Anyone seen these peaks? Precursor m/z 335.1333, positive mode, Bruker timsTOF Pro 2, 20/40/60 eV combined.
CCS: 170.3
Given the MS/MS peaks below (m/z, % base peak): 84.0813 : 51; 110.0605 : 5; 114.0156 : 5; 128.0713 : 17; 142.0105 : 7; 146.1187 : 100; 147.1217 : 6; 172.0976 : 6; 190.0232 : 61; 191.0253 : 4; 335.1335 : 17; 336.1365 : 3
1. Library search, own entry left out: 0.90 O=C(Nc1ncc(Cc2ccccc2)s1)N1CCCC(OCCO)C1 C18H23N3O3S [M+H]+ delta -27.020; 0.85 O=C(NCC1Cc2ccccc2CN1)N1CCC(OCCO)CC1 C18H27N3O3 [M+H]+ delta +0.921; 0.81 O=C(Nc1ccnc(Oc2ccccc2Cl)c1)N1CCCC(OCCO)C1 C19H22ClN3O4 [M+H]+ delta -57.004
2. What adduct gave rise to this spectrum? [M+H]+
3. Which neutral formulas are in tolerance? C13H17F3N4O3 (+2.2 ppm), C19H18N4S (+2.4 ppm), C12H23N4O3PS (+9.5 ppm), C18H17F3N2O (-9.8 ppm); 65 CHNOPSFCl formulas within 10 ppm
4. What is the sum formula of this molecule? C13H17F3N4O3
5. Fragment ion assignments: 190.0232 C6H3F3N3O+; 172.0976 C8H14NO3+; 146.1187 C7H16NO2+; 128.0713 C6H10NO2+; 110.0605 C6H8NO+; 84.0813 C5H10N+
6. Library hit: 3-(2-hydroxyethoxy)-N-[6-(trifluoromethyl)pyridazin-3-yl]piperidine-1-carboxamide
7. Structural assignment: n1nc(C(F)(F)F)ccc1NC(=O)N1CCCC(OCCO)C1
